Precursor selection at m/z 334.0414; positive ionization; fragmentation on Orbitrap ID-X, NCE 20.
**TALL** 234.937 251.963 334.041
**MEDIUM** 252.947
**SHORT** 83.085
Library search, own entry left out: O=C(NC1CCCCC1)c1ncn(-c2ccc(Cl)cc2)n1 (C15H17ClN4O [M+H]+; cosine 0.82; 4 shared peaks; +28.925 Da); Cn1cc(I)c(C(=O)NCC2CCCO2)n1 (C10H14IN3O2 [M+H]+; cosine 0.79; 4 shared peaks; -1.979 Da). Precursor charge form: [M+H]+. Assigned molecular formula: C11H16IN3O. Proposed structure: c1c(I)c(C(=O)NC2CCCCC2)nn1C.
